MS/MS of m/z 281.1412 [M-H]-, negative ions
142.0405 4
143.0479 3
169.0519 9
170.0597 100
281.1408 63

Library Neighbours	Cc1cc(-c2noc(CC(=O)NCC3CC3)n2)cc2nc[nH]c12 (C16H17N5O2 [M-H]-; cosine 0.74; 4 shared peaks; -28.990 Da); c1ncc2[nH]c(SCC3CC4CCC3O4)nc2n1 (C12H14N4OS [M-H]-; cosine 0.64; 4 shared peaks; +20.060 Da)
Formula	C16H18N4O
Precursor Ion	C16H17N4O-
Groups	benzene ring, imidazole
Smiles	Cc1cc(-c2noc(CCCC3CC3)n2)cc2nc[nH]c12
Instrument	Bruker timsTOF Pro 2
Collision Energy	20/40/60 eV combined
Ccs	177.4
